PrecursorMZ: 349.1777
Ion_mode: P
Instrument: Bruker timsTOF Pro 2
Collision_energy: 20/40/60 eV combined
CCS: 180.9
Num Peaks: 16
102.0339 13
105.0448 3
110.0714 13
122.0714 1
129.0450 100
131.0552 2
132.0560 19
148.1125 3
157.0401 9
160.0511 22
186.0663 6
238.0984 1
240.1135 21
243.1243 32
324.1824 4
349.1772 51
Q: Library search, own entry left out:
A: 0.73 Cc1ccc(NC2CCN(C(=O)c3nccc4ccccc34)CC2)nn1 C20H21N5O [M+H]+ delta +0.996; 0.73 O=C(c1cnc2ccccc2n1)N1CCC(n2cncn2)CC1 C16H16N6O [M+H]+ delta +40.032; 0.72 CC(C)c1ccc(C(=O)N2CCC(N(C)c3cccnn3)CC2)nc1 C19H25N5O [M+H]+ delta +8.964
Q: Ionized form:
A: [M+H]+
Q: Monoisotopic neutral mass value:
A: 348.1699
Q: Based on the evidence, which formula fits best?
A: C19H20N6O
Q: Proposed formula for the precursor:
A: C19H21N6O+
Q: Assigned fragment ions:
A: 243.1243 C13H15N4O+, 240.1135 C14H14N3O+, 132.0560 C7H6N3+, 129.0450 C8H5N2+, 110.0714 C5H8N3+
Q: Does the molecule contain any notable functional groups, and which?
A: amide, benzene ring, piperidine
Q: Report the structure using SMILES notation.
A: CN(c1cccnn1)C1CCN(C(=O)c2cnc3ccccc3n2)CC1
Q: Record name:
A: N-methyl-N-[1-(quinoxaline-2-carbonyl)piperidin-4-yl]pyridazin-3-amine
